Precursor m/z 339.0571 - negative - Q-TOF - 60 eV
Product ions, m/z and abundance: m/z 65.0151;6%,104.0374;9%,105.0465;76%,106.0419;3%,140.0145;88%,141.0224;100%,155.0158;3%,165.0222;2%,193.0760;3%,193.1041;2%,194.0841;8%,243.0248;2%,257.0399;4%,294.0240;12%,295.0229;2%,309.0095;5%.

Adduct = [M-H]-
Formula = C15H17ClN2O3S
Groups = sulfonamide; benzene ring; pyridine; aryl chloride
Smiles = CCOCc1cccc(S(=O)(=O)Nc2ccnc(C)c2Cl)c1
